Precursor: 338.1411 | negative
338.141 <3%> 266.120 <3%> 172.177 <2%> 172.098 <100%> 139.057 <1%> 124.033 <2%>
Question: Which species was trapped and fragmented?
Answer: [M-H]-
Question: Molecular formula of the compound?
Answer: C17H22FNO5
Question: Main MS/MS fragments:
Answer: 172.098 C8H14NO3-
Question: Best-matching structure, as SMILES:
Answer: COc1ccc(CC(=O)N(CCC(=O)O)CC2CCCO2)cc1F
Question: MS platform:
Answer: Bruker timsTOF Pro 2
Question: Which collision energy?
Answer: 20 eV
Question: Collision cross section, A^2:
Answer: 184.5
